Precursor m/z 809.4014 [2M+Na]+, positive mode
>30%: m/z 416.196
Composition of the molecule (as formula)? C23H27N3O3. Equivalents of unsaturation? 12. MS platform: Bruker timsTOF Pro 2. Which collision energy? 20 eV. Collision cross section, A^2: 287.9.
